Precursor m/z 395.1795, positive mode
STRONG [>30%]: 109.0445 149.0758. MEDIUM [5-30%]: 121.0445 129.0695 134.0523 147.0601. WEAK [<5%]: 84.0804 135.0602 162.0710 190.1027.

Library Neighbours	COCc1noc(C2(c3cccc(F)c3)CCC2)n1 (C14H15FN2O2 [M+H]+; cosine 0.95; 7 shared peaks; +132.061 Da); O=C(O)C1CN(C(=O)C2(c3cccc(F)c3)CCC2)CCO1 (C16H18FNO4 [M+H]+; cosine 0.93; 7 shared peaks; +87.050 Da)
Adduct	[M+H]+
Formula	C20H27FN2O3S
Precursor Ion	C20H28FN2O3S+
Smiles	O=C(N1CCC(N2CCS(=O)(=O)CC2)CC1)C1(c2cccc(F)c2)CCC1
Instrument	Orbitrap ID-X
Collision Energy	60% (normalized)
